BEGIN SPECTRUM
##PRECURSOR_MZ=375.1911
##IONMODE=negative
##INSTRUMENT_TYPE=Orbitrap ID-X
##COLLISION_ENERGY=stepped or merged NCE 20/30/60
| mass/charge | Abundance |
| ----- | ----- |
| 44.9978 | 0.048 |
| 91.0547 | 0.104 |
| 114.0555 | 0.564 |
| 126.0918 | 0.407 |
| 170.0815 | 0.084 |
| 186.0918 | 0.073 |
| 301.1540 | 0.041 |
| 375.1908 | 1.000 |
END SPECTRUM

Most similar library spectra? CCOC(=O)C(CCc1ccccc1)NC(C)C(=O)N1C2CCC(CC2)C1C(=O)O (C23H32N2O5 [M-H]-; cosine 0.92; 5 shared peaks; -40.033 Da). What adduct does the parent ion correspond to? [M-H]-. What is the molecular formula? C20H28N2O5. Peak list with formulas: 186.0918 C12H12NO-, 170.0815 C8H12NO3-, 126.0918 C7H12NO-, 114.0555 C5H8NO2-, 91.0547 C7H7-. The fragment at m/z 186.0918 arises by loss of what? C8H15NO4. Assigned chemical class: Organic acids and derivatives > Carboxylic acids and derivatives > Amino acids, peptides, and analogues. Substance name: enalapril. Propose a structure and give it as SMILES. CCOC(=O)C(CCc1ccccc1)NC(C)C(=O)N1CCCC1C(=O)O.
